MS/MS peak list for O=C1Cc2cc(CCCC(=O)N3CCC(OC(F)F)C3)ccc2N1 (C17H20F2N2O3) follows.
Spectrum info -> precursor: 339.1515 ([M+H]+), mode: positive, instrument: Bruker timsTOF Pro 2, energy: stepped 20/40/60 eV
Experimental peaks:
strong (>30%): 202.0873 339.1522 146.0608 70.0662
medium (5-30%): 138.0732 206.0995 156.0816 160.0762 118.0659 132.0815 184.0765 116.0513 174.0923 146.0975 138.0922 176.1076
CCS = 179.3
